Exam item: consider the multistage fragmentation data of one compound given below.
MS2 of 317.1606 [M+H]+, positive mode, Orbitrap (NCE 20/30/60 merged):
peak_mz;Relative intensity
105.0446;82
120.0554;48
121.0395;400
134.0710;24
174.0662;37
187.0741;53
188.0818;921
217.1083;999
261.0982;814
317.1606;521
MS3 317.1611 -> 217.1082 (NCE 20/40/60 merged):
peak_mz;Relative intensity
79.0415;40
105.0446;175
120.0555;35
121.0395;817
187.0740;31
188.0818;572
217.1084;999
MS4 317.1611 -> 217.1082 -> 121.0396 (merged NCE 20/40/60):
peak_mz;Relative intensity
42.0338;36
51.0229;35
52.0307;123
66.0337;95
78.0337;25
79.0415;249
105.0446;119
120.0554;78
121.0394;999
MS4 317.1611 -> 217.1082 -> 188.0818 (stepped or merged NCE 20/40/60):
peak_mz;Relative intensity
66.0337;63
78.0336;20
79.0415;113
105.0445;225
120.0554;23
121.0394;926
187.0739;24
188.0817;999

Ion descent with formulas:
C16H21N4O3+ -(C5H8O2)-> C11H13N4O+ -(C5H8N2)-> C6H5N2O+
C16H21N4O3+ -(C5H8O2)-> C11H13N4O+ -(CH3N)-> C10H10N3O+
Determine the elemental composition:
C16H20N4O3
Best-matching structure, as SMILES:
CC(C)(C)OC(=O)N1CC(Cc2nc(-c3ccncc3)no2)C1
